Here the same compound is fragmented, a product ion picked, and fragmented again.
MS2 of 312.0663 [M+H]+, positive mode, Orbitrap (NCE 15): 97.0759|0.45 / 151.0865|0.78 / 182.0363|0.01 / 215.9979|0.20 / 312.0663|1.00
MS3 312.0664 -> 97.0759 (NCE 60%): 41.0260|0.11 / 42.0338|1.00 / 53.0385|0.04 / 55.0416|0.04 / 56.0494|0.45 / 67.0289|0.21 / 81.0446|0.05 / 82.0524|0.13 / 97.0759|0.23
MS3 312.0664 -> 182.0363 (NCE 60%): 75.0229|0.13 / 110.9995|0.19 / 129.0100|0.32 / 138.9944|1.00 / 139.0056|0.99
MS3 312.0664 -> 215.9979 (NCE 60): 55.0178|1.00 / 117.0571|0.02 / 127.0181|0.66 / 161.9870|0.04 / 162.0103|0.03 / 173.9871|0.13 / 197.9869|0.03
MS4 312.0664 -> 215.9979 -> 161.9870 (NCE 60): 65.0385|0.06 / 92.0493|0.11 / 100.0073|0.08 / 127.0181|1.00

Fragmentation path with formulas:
C14H16Cl2N3O+ -(C9H7Cl2NO)-> C5H9N2+
C14H16Cl2N3O+ -(C5H7ClN2)-> C9H9ClNO+
C14H16Cl2N3O+ -(C5H8N2)-> C9H8Cl2NO+ -(C3H2O)-> C6H6Cl2N+
Q: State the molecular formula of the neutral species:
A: C14H15Cl2N3O
Q: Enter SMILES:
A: Cc1cc(C)n(CCC(=O)Nc2cc(Cl)cc(Cl)c2)n1
